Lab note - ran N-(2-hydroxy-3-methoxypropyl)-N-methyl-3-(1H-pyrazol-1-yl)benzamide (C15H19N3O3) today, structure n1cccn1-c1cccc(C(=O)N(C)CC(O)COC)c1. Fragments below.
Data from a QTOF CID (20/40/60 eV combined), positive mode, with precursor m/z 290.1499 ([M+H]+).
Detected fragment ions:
89.0390 8 C7H5+
90.0341 2
102.0920 5 C5H12NO+
116.0504 32 C8H6N+
117.0471 13
142.0535 16 C9H6N2+
143.0613 62 C9H7N2+
171.0562 100 C10H7N2O+
258.1246 34 C14H16N3O2+
259.1175 5
272.1401 22 C15H18N3O2+
290.1509 7 C15H20N3O3+
